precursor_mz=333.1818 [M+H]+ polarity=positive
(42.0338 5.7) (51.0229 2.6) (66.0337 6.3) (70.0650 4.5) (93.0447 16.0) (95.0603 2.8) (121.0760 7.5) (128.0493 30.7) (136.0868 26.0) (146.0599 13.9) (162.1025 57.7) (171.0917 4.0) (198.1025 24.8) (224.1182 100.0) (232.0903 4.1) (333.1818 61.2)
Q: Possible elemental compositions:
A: C13H27F3N2O2S (0.0 ppm), C19H20N6 (-1.3 ppm), C17H29ClO4 (-2.8 ppm), C16H26F2N2OS (+3.4 ppm), C15H28ClF3O2 (+4.6 ppm); 17 CHNOPSFCl formulas within 5 ppm
Q: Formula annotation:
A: C19H20N6
Q: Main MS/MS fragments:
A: 224.1182 C14H14N3+; 198.1025 C12H12N3+; 162.1025 C9H12N3+; 136.0868 C7H10N3+; 121.0760 C7H9N2+; 93.0447 C5H5N2+; 66.0337 C4H4N+; 42.0338 C2H4N+
Q: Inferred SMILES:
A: Cc1nccc(N2CCN(c3cc(-c4ccccc4)ncn3)CC2)n1
Q: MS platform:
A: Orbitrap ID-X, MSn scans merged into one pseudo-MS2
Q: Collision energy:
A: merged NCE 20/40/45/60
